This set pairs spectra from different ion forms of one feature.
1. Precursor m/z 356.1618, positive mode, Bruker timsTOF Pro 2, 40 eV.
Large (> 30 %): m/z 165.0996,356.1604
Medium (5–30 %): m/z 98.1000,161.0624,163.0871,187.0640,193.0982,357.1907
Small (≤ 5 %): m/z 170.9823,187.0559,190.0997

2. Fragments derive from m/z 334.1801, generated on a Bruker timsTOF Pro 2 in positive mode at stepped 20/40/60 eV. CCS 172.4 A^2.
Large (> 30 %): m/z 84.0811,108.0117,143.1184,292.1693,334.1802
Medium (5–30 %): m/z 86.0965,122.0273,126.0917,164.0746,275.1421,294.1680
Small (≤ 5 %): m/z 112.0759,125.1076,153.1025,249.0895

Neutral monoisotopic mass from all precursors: 333.1726 from 356.1618 as [M+Na]+, 333.1728 from 334.1801 as [M+H]+.
{"formula": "C14H27N3O4S", "fragments": "from the [M+Na]+ precursor, 187.0640 C6H14NNaO2S+; 170.9823 C3H4N2NaO3S+; 165.0996 C7H14N2NaO+; 163.0871 C9H11N2O+", "name": "N-[1-(2-methanesulfonamido-4-methylpentanoyl)piperidin-3-yl]acetamide", "smiles": "CC(=O)NC1CCCN(C(=O)C(CC(C)C)NS(C)(=O)=O)C1"}
